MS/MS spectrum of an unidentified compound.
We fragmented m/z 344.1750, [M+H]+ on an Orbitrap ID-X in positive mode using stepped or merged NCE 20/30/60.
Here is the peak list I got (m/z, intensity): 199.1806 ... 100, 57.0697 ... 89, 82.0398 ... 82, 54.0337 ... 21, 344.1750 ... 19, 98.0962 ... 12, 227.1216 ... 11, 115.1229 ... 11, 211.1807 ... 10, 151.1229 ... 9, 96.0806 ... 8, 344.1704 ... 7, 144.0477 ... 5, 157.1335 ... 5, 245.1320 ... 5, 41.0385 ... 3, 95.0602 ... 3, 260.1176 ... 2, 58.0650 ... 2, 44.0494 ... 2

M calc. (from [M+H]+): 344.1750 - 1.0073 = 343.1677 Da
Exam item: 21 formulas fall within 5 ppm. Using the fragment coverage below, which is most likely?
C14H25N5O3S -0.3 ppm, 100%
C14H22F5N3O -1.7 ppm, 96%
C16H26ClN3O3 +4.2 ppm, 94%
C15H26N3O4P +4.8 ppm, 96%
C14H25N5O3S accounts for m/z 144.0477 as C6H10NOS+, something the runner-up C14H22F5N3O cannot do.
Best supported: C14H25N5O3S, mass error -0.3 ppm, RDBE 5.
Product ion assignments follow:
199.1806 C11H23N2O+, loss of C3H3N3O2S
151.1229 C9H15N2+, loss of C5H11N3O3S
144.0477 C6H10NOS+, loss of C8H16N4O2
115.1229 C6H15N2+, loss of C8H11N3O3S
98.0962 C6H12N+, loss of C8H14N4O3S
96.0806 C6H10N+, loss of C8H16N4O3S
82.0398 C3H4N3+, loss of C11H22N2O3S
57.0697 C4H9+, loss of C10H17N5O3S; butyl cation
54.0337 C3H4N+, loss of C11H22N4O3S
Formula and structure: C14H25N5O3S; Cn1nncc1S(=O)(=O)N1CCCC(CNC(=O)C(C)(C)C)C1
